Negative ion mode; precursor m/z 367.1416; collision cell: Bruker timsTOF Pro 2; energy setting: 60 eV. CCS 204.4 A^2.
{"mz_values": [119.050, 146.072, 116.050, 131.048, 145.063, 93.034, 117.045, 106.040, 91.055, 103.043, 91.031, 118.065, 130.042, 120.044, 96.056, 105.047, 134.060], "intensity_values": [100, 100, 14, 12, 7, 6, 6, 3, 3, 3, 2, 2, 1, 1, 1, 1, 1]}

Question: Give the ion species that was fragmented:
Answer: [M-H]-
Question: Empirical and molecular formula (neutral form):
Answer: C19H20N4O4
Question: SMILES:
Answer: Cc1cc2ncc(C(=O)NC(C)c3ccc(OCC(=O)O)cc3)c(C)n2n1
